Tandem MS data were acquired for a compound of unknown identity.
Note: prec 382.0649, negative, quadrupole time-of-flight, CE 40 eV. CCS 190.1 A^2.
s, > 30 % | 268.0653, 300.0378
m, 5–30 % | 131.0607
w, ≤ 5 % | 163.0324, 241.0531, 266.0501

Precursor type [M-H]-; M(neutral) = 382.0649 + 1.0073 = 383.0722 Da.
Exam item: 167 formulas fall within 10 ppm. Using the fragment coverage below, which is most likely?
C17H14ClN7S +0.5 ppm, 100%
C22H13N3O2S -1.8 ppm, 100%
C11H18N3O10P -2.1 ppm, 100%
No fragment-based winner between C17H14ClN7S and C22H13N3O2S; C17H14ClN7S is assigned (+0.5 ppm, RDBE 14).
With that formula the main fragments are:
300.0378 C15H11ClN3S-, loss of C2H2N4
268.0653 C15H11ClN3-, loss of C2H2N4S
Cleaved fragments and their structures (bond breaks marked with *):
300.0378 *Sc1nnc(-c2cccc(Cl)c2)n1-c1ccc(C)cc1
268.0653 *c1nnc(-c2cccc(Cl)c2)n1-c1ccc(C)cc1
The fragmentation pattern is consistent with c1(C)ccc(-n2c(SCc3nnn[nH]3)nnc2-c2cccc(Cl)c2)cc1, formula C17H14ClN7S.
